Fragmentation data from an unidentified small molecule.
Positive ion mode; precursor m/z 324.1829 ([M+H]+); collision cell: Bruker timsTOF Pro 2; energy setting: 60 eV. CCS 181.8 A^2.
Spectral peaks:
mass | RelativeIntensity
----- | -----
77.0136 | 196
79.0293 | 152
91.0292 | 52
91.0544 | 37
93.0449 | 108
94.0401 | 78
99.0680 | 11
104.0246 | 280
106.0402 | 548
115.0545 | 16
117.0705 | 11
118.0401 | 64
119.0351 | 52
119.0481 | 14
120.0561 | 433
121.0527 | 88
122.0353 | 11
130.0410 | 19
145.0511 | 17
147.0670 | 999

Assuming [M+H]+, what neutral mass results? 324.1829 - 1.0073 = 323.1756 Da.
21 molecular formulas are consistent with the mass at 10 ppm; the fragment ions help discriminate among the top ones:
C15H22FN5O2 -0.4 ppm, 100%
C16H26N3O2P -2.0 ppm, 100%
C17H26ClN3O -2.5 ppm, 100%
C18H21N5O +3.1 ppm, 100%
Rather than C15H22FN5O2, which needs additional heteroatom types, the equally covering C18H21N5O is selected (+3.1 ppm, RDBE 11).
Breaking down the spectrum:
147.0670 C7H7N4+, loss of C11H15NO
120.0561 C6H6N3+, loss of C12H16N2O
106.0402 C5H4N3+, loss of C13H18N2O
104.0246 C5H2N3+, loss of C13H20N2O
93.0449 C5H5N2+, loss of C13H17N3O
79.0293 C4H3N2+, loss of C14H19N3O
77.0136 C4HN2+, loss of C14H21N3O
So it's CN1CCOC(CN(C)c2cnc(C#N)cn2)C1c1ccccc1, which fits C18H21N5O.
Note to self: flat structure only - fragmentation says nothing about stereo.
